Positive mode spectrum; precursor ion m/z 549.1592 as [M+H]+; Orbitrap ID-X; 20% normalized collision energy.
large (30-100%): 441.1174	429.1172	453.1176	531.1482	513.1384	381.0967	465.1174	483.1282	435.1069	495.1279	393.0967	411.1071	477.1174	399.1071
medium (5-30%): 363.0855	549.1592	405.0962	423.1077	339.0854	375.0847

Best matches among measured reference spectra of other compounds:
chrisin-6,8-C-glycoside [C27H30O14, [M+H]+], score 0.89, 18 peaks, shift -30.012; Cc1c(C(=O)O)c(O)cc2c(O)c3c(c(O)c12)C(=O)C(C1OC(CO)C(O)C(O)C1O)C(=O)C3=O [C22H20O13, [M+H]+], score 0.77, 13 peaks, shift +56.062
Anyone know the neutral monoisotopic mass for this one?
548.1530
Which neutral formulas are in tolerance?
C20H29N4O12P (-0.1 ppm), C16H26F2N6O13 (-1.2 ppm), C26H28O13 (-1.9 ppm), C25H32Cl2F6S (+2.4 ppm), C17H28ClF3N8O5S (-4.5 ppm); 339 CHNOPSFCl formulas within 5 ppm
Which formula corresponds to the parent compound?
C26H28O13
Ion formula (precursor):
C26H29O13+
What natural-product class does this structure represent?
Shikimates and Phenylpropanoids > Flavonoids > Flavones
Which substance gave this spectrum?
Chrysin 6-C-glucoside 8-C-arabinoside
Which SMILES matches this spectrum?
O=c1cc(-c2ccccc2)oc2c(C3OCC(O)C(O)C3O)c(O)c(C3OC(CO)C(O)C(O)C3O)c(O)c12
